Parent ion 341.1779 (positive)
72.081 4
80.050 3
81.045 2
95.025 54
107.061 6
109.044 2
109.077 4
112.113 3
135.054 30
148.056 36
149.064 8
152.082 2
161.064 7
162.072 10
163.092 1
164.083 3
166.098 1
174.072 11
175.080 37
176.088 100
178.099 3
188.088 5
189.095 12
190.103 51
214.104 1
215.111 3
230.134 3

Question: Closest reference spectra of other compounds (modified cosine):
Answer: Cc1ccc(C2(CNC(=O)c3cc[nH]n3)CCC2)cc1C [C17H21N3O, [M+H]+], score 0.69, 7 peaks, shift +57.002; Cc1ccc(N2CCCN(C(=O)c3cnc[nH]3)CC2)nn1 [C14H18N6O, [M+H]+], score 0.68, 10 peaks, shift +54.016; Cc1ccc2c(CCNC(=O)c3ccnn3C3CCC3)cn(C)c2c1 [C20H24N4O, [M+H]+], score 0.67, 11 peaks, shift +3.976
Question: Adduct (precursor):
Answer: [M+H]+
Question: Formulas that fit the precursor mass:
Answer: C21H25ClN2 (0.0 ppm), C19H21FN4O (+2.0 ppm), C9H25ClN10S (+9.8 ppm); 44 CHNOPSFCl formulas within 10 ppm
Question: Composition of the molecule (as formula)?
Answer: C19H21FN4O
Question: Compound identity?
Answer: 1-cyclopropyl-N-[2-(6-fluoro-1H-indol-3-yl)-2-methylpropyl]-1H-pyrazole-5-carboxamide
Question: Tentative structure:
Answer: CC(C)(CNC(=O)c1ccnn1C1CC1)c1c[nH]c2cc(F)ccc12
Question: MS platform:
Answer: Bruker timsTOF Pro 2
Question: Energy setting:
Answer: 40 eV
Question: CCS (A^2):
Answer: 181.9
